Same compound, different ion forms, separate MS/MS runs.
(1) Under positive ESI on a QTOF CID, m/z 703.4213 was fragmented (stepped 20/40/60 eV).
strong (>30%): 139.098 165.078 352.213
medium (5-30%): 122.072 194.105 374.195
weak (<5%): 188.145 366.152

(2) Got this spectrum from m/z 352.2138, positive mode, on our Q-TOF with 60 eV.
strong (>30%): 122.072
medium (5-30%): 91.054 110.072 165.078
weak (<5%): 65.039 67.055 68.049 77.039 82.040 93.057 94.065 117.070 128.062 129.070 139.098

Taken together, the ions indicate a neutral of 351.2070 from 703.4213 as [2M+H]+, 351.2065 from 352.2138 as [M+H]+.
{"formula": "C20H25N5O", "fragments": "from the [2M+H]+ precursor, 352.213 C20H26N5O+; 194.105 C8H12N5O+; 165.078 C7H9N4O+; 139.098 C6H11N4+; 122.072 C6H8N3+", "smiles": "O=C(NCc1nnc2n1CCC2)N1CC2CCCCC21c1ccccc1"}
